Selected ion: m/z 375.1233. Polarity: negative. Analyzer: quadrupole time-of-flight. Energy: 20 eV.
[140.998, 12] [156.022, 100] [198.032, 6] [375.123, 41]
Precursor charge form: [M-H]-. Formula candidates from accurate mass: C18H21ClN4O3 (+1.0 ppm), C24H21FOS (+2.3 ppm), C13H23F3N2O5S (+6.9 ppm), C16H20ClF3N4O (+7.5 ppm), C22H21N2O2P (-9.3 ppm); 126 CHNOPSFCl formulas within 10 ppm. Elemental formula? C18H21ClN4O3. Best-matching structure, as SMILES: CCn1nc2c(cc1=O)CN(CC(=O)Nc1cc(Cl)ccc1OC)CC2. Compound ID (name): N-(5-chloro-2-methoxyphenyl)-2-{2-ethyl-3-oxo-2H,3H,5H,6H,7H,8H-pyrido[4,3-c]pyridazin-6-yl}acetamide.
